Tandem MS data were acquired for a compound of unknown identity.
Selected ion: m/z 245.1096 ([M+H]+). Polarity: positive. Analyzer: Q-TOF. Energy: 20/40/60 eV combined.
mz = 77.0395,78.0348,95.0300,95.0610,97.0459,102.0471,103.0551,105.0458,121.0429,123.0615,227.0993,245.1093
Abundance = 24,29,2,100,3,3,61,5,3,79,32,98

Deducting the [M+H]+ adduct from the precursor gives 245.1096 - 1.0073 = 244.1023 Da.
Elemental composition C14H13FN2O (+4.6 ppm, RDBE 9), picked from 14 formulas within 10 ppm.
Diagnostic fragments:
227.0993 C14H12FN2+, loss of water (H2O)
123.0615 C8H8F+, loss of C6H6N2O
All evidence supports C14H13FN2O with the connectivity c1cccc(NC(=O)C(C)c2cccc(F)c2)n1.
